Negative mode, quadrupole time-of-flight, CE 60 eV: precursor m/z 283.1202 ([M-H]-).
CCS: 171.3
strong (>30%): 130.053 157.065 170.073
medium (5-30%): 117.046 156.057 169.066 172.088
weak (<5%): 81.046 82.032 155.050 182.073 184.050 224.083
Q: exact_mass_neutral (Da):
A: 284.1273
Q: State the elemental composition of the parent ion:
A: C15H15N4O2-
Q: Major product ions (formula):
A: 172.088 C10H10N3-, 170.073 C10H8N3-, 156.057 C9H6N3-, 130.053 C8H6N2-, 81.046 C4H5N2-
Q: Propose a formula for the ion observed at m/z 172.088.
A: C10H10N3-
Q: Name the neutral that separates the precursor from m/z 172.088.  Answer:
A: C5H5NO2
Q: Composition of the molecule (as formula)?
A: C15H16N4O2
Q: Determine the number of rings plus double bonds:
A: 10
Q: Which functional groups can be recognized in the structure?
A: amide; lactam; benzene ring; imidazole
Q: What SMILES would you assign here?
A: Cn1ccnc1-c1cccc(NC(=O)C2CNC(=O)C2)c1
Q: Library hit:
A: N-[3-(1-methyl-1H-imidazol-2-yl)phenyl]-5-oxopyrrolidine-3-carboxamide
